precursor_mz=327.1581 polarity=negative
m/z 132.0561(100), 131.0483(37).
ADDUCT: [M-H]-
NEUTRAL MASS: 328.1648
FORMULA: C16H20N6O2
PRECURSOR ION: C16H19N6O2-
SMILES: n1ccc(-n2cc(NC(=O)NCCC3CC(=O)N(C)C3)cn2)cc1
INSTRUMENT: Orbitrap ID-X
COLLISION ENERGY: NCE 60%
